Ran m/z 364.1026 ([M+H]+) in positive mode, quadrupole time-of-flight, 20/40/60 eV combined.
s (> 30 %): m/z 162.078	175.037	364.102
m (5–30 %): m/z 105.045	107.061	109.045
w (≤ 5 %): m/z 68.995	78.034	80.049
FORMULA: C16H12F3N5O2
GROUPS: amide, benzene ring, pyridine, trifluoromethyl
SMILES: c1(-c2nnc(NC(=O)Cc3ccc(OC(F)(F)F)cc3)[nH]2)ccccn1
NAME: N-[5-(pyridin-2-yl)-4H-1,2,4-triazol-3-yl]-2-[4-(trifluoromethoxy)phenyl]acetamide
